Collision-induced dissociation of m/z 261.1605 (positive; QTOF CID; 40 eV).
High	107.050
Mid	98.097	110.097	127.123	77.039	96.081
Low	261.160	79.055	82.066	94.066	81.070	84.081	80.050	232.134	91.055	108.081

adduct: [M+H]+
formula: C15H20N2O2
smiles: O=C(Cc1cccc(O)c1)N1CCC2(CCNC2)C1
